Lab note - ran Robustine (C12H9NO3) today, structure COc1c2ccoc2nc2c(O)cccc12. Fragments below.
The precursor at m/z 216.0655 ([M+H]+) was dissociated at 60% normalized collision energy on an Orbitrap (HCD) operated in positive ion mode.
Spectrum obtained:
• 201.042 ... 100
• 145.052 ... 94
• 117.057 ... 23
• 144.044 ... 22
• 177.042 ... 12
• 173.047 ... 4
• 216.066 ... 3
• 90.046 ... 3
